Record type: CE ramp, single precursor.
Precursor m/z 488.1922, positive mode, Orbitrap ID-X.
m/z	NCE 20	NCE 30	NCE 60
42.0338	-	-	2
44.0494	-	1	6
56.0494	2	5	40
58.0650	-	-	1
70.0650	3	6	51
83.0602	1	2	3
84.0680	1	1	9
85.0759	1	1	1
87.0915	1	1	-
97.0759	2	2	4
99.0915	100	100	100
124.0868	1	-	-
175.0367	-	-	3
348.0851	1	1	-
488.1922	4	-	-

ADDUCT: [M+H]+
FORMULA: C24H24F3N5O3
SMILES: Cc1cc(-c2nc(CN3CCNCC3)no2)cc2c1C(=O)N(Cc1ccc(OC(F)(F)F)cc1)C2
